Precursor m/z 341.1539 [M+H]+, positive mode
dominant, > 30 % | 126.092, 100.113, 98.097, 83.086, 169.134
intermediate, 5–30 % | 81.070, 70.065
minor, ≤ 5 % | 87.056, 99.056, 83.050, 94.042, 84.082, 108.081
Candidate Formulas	C15H22FN4O2P (+0.5 ppm), C16H24N2O4S (+2.8 ppm), C16H24F4OS (-5.2 ppm); 61 CHNOPSFCl formulas within 10 ppm
Formula	C16H24N2O4S
Groups	sulfone, urea, benzene ring, piperidine
Smiles	CC1CCCCN1C(=O)NCCOc1ccc(S(C)(=O)=O)cc1
Instrument	Bruker timsTOF Pro 2
Collision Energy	40 eV
Ccs	189.2
